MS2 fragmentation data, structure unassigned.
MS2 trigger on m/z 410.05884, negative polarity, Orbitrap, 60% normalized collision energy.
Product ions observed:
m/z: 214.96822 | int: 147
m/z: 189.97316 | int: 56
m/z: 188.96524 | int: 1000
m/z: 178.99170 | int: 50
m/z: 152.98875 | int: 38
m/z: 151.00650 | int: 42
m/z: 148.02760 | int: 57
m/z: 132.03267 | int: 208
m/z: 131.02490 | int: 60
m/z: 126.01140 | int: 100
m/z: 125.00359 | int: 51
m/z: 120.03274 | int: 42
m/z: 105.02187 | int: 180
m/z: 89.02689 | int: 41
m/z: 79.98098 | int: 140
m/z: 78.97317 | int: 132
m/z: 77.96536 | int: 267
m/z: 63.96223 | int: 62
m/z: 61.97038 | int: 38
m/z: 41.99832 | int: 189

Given [M+HCOO]-, one obtains M = 410.05884 - 44.9982 = 365.0606 Da.
68 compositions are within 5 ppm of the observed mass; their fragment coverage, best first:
C11H13F2N5O5S +0.2 ppm, 100%
C16H16ClN3O3S +1.5 ppm, 100%
C14H15N5O3S2 -2.7 ppm, 100%
Coverage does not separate C16H16ClN3O3S from C14H15N5O3S2; the formula is C16H16ClN3O3S (+1.5 ppm, RDBE 10).
What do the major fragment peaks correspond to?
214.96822 C7H4ClN2O2S-, loss of C10H13NO3
189.97316 C6H5ClNO2S-, loss of C11H12N2O3
131.02490 C7H3N2O-, loss of C10H14ClNO4S
126.01140 C6H5ClN-, loss of C11H12N2O5S
79.98098 H2NO2S-, loss of C17H15ClN2O3
78.97317 HNO2S-, loss of C17H16ClN2O3
77.96536 NO2S-, loss of C17H17ClN2O3
63.96223 O2S-, loss of C17H17ClN3O3
41.99832 CNO-, loss of C16H17ClN2O4S; cyanate
Q: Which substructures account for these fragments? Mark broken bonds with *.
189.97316 *c1ccc(Cl)c(S(N)(=O)=O)c1
79.98098 *S(N)(=O)=O
78.97317 *S(N)(=O)=O
77.96536 *S(N)(=O)=O
Likely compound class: Benzene and substituted derivatives / Benzenesulfonamides
Matched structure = Indapamide, C16H16ClN3O3S, N(C(=O)c1ccc(Cl)c(S(N)(=O)=O)c1)N1c2ccccc2CC1C
